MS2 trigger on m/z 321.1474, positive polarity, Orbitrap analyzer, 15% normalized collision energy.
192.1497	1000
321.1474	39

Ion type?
[M+H]+
Monoisotopic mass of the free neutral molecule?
320.1404
Suggest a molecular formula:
C16H21ClN4O
What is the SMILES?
Clc1cnccc1OCC1CCN(CCn2cccn2)CC1
